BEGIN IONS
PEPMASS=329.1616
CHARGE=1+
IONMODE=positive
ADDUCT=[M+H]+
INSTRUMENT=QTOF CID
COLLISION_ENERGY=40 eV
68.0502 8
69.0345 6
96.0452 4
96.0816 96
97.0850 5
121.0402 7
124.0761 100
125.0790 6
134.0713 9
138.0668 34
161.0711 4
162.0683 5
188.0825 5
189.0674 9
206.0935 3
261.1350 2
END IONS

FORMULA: C17H20N4O3
SMILES: O=C(Nc1cc(C(=O)NC2CC(=O)N(C3CC3)C2)ccn1)C1CC1
